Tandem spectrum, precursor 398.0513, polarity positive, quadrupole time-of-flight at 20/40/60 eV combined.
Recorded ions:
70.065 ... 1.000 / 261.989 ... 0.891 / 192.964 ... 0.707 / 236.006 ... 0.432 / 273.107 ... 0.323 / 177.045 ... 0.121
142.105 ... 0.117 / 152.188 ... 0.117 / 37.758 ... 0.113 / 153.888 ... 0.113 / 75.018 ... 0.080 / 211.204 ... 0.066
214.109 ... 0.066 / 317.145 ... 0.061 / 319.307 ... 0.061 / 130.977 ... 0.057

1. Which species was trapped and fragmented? [M+H]+
2. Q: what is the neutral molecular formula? C19H16BrN3O2
3. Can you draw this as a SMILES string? Cn1c(C(=O)Nc2ccccc2C(N)=O)ccc1-c1ccccc1Br
